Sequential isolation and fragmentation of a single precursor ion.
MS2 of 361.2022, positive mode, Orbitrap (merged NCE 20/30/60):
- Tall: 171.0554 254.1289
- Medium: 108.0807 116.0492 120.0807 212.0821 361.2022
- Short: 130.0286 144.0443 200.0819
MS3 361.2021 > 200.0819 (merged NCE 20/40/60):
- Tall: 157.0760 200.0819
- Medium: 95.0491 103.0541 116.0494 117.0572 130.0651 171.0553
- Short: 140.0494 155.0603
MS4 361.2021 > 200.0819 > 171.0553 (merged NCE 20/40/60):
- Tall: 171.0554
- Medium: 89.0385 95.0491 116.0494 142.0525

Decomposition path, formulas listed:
C22H25N4O+ -(C11H15N)-> C11H10N3O+ -(CH3N)-> C10H7N2O+
1. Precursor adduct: [M+H]+
2. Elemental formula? C22H24N4O
3. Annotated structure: CN(c1ccccc1)C1CCN(C(=O)c2ccnn2-c2ccccc2)CC1
